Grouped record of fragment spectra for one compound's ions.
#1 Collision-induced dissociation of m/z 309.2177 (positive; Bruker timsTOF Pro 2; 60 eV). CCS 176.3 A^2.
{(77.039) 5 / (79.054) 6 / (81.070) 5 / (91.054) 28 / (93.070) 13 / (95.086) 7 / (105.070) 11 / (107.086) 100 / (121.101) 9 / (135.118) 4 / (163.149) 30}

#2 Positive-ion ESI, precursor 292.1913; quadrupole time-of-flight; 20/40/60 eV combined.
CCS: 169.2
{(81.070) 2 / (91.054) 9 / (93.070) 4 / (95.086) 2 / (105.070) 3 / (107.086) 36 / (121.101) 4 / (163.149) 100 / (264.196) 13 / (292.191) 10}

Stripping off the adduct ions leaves 308.2104 from 309.2177 as [M+H]+, 308.2106 from 292.1913 as [M+H-NH3]+.
{"formula": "C17H28N2O3", "fragments": "from the [M+H-NH3]+ precursor, 264.196 C16H26NO2+; 163.149 C12H19+; 121.101 C9H13+; 107.086 C8H11+", "smiles": "O=C(NC(COC)C(N)=O)C12CC3CC(C)(CC(C)(C3)C1)C2"}
